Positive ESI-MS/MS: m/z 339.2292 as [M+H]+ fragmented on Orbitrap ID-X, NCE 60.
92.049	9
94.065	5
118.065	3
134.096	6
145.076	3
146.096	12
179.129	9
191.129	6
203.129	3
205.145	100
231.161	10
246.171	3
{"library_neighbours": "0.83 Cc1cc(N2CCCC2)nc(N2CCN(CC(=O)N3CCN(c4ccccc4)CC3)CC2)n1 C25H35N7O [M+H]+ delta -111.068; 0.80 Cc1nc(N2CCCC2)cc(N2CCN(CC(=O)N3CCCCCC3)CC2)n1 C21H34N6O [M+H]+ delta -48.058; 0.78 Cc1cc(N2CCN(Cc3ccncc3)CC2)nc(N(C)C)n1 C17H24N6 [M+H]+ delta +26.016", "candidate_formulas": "C19H26N6 (+0.1 ppm), C16H35FN2S2 (-1.9 ppm), C11H30N8O2S (+2.0 ppm); 12 CHNOPSFCl formulas within 5 ppm", "formula": "C19H26N6", "fragments": "231.161 C13H19N4+, 205.145 C11H17N4+, 191.129 C10H15N4+, 179.129 C9H15N4+, 146.096 C10H12N+, 134.096 C9H12N+, 94.065 C6H8N+, 92.049 C6H6N+", "smiles": "Cc1cc(N2CCCC2)nc(N2CCN(Cc3cccnc3)CC2)n1"}
